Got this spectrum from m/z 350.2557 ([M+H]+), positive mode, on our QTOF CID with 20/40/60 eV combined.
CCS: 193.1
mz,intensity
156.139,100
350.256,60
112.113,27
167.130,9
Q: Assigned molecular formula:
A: C18H31N5O2
Q: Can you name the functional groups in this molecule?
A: amide; secondary amine; piperazine; pyrazole
Q: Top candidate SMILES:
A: O1CCC(NC(C(=O)N2CCN(c3cnn(C)c3)CC2)C(C)C)CC1
